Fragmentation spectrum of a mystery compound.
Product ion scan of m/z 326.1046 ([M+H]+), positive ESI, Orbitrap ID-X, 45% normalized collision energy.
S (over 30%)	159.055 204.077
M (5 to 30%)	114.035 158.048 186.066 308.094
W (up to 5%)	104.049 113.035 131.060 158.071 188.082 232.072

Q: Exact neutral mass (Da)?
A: 325.0975
Q: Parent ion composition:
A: C16H13FN5O2+
Q: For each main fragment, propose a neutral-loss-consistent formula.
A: 308.094 C16H11FN5O+, 186.066 C10H8N3O+
Q: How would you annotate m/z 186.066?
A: C10H8N3O+
Q: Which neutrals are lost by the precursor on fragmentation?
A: H2O (water) to 308.094
Q: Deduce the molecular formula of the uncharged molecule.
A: C16H12FN5O2
Q: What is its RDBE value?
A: 13
Q: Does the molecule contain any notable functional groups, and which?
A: amide; pyridine; pyrimidine; aryl fluoride
Q: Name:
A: Auglurant
Q: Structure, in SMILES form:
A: Cc1cc(Oc2cncnc2)cc(C(=O)Nc2ccc(F)cn2)n1
